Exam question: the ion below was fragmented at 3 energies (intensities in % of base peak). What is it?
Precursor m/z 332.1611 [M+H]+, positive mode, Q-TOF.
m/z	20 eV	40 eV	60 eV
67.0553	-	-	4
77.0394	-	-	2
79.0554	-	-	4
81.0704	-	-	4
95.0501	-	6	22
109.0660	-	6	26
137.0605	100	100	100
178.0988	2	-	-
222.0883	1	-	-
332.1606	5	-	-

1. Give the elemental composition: C17H21N3O4
2. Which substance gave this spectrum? 1-[1-(2,4,5-trimethylfuran-3-carbonyl)piperidin-4-yl]-1H-pyrazole-4-carboxylic acid
3. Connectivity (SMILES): Cc1oc(C)c(C(=O)N2CCC(n3cc(C(=O)O)cn3)CC2)c1C
